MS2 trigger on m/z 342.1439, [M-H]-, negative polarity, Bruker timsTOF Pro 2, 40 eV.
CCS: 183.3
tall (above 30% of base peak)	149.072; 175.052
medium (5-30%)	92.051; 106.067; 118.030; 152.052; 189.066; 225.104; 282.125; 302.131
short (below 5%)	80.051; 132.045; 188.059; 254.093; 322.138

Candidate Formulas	C16H20F3N3O2 (+1.2 ppm), C11H21ClF3N7 (+3.7 ppm), C19H17N7 (-9.8 ppm); 52 CHNOPSFCl formulas within 10 ppm
Formula	C16H20F3N3O2
Fragments	302.131 C16H17FN3O2-, 282.125 C16H16N3O2-, 189.066 C10H9N2O2-, 175.052 C9H7N2O2-, 152.052 C8H7FNO-, 149.072 C8H9N2O-, 118.030 C7H4NO-, 92.051 C6H6N-
Groups	amide; tertiary amine; benzene ring; piperidine; trifluoromethyl
Smiles	CNC(=O)c1cccc(NC(=O)CN2CCCC(C(F)(F)F)C2)c1
Name	N-methyl-3-{2-[3-(trifluoromethyl)piperidin-1-yl]acetamido}benzamide
